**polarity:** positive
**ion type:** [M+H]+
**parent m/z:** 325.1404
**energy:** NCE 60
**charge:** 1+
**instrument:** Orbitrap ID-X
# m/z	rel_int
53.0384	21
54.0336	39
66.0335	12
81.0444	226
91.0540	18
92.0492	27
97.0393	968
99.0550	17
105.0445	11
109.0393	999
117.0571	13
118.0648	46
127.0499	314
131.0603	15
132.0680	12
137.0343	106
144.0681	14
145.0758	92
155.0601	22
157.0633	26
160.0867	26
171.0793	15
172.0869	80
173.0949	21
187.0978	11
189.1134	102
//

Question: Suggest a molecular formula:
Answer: C16H16N6O2
Question: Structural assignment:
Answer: Cn1nccc1-c1cncc(CNC(=O)Cn2ncccc2=O)c1
